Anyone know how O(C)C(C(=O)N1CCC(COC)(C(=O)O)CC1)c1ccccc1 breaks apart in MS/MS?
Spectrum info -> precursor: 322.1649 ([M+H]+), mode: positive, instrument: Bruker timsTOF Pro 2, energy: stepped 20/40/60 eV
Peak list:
262.145	100
91.055	10
140.071	6
94.066	3
186.128	3
122.061	3
290.139	3
Ion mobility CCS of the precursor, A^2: 170.3
